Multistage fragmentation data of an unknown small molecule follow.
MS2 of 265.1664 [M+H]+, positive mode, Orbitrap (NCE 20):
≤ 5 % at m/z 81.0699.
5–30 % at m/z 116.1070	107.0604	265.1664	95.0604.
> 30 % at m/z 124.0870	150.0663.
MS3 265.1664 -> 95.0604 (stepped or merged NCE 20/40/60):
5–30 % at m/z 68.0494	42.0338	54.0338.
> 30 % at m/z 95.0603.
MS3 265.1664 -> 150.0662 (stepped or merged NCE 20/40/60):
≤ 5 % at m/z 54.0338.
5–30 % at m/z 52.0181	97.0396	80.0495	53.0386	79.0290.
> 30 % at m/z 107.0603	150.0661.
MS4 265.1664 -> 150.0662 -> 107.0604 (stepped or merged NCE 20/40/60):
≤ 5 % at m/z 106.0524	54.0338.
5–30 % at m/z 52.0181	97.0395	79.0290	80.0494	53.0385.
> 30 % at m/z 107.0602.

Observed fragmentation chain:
C13H21N4O2+ -(C8H14N2O2)-> C5H7N2+
C13H21N4O2+ -(C6H13NO)-> C7H8N3O+ -(CHNO)-> C6H7N2+
1. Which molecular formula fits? C13H20N4O2
2. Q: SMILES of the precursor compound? O=C(NCCc1cnccn1)NC1CCC(O)CC1
